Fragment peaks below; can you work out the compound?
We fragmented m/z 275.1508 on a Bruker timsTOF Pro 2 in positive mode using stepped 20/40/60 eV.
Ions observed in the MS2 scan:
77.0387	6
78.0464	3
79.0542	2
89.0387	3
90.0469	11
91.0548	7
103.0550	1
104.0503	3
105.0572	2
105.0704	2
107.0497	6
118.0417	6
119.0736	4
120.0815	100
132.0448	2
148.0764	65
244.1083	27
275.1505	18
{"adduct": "[M+H]+", "formula": "C14H18N4O2", "groups": "amide, aniline nitrogen, benzene ring", "name": "N-methyl-4-{[(5-propyl-1,3,4-oxadiazol-2-yl)amino]methyl}benzamide", "smiles": "CCCc1nnc(NCc2ccc(C(=O)NC)cc2)o1"}
